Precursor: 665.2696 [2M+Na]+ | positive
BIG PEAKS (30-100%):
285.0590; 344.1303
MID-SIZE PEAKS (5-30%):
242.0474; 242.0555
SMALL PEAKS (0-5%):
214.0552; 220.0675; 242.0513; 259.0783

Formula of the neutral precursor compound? C12H18F3N5O2
Calculated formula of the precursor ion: C24H36F6N10NaO4+
Q: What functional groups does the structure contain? amide, imide, urea, pyrazole, trifluoromethyl
Connectivity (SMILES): N(C(=O)NC(C)C)C(=O)C(C)Nc1ccn(CC(F)(F)F)n1
Instrument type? Bruker timsTOF Pro 2
Energy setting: 40 eV
Collision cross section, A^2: 256.4
